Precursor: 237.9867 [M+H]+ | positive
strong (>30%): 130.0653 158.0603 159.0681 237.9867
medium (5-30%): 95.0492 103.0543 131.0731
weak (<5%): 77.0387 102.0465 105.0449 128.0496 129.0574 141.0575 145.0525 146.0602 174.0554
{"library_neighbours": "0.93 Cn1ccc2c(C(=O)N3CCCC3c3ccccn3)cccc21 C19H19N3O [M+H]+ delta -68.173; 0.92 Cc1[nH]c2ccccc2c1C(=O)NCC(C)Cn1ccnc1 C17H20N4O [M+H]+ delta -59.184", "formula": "C10H8BrNO", "fragments": "159.0681 C10H9NO+, 158.0603 C10H8NO+, 141.0575 C10H7N+, 131.0731 C9H9N+, 130.0653 C9H8N+, 128.0496 C9H6N+", "neutral_losses": "Br (a bromine radical) to 159.0681, BrH (hydrogen bromide) to 158.0603", "class": "Haloquinolines", "smiles": "c1ccc2c(C)cc(Br)c(O)c2n1", "name": "Tilbroquinol", "instrument": "Orbitrap ID-X", "collision_energy": "NCE 60%"}
